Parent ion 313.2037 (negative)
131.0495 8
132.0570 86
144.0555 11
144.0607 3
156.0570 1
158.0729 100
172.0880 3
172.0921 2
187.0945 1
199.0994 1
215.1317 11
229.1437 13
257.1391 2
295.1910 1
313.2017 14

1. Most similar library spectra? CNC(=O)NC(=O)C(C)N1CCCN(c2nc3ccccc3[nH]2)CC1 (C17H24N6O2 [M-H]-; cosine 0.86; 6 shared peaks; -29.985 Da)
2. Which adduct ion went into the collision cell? [M-H]-
3. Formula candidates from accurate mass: C10H28ClFN8 (+0.1 ppm), C18H26N4O (+1.0 ppm), C8H27FN10S (-4.8 ppm), C11H23FN10 (+5.9 ppm), C15H30N4OS (-9.7 ppm); 14 CHNOPSFCl formulas within 10 ppm
4. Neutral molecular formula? C18H26N4O
5. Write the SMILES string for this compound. C=CCCC(O)CN1CCCN(c2nc3ccccc3[nH]2)CC1
6. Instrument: Bruker timsTOF Pro 2
7. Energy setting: 40 eV
8. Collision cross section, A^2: 175.2
